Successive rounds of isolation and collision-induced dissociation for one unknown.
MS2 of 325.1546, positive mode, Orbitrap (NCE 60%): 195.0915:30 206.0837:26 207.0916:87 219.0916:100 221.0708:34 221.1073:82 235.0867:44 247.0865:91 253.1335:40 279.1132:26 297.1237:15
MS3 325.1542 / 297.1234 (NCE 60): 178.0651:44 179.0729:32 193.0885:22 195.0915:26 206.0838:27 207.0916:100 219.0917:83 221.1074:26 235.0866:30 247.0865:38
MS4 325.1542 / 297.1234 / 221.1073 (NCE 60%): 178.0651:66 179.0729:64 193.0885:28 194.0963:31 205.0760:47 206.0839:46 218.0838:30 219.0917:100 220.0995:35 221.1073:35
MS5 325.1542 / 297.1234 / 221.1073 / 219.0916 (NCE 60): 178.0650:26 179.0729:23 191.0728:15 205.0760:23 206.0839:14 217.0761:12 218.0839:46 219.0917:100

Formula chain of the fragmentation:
C19H21N2O3+, minus C2H4 gives C17H17N2O3+, minus C2H4O3 gives C15H13N2+, minus H2 gives C15H11N2+
Which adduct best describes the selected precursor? [M+H]+. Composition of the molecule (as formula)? C19H20N2O3. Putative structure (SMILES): c1nc2c(ccc3ccccc32)c(NCCOC)c1C(=O)OCC.
